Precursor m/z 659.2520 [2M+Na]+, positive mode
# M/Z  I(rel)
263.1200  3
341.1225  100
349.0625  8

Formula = C15H18N4O4
Fragments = 341.1225 C15H18N4NaO4+
Instrument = Bruker timsTOF Pro 2
Collision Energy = 40 eV
Ccs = 237.1
